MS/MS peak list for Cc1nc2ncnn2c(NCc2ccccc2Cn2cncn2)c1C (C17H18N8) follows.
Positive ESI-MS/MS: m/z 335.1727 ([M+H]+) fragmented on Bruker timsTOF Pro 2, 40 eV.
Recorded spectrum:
• pic 103.0552 / 3
• pic 105.0708 / 4
• pic 109.0516 / 2
• pic 115.0550 / 2
• pic 116.0536 / 4
• pic 118.0665 / 4
• pic 128.0504 / 4
• pic 167.0736 / 2
• pic 170.0719 / 37
• pic 172.0875 / 100
• pic 239.1297 / 2
• pic 266.1412 / 14
Collision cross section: 175.4
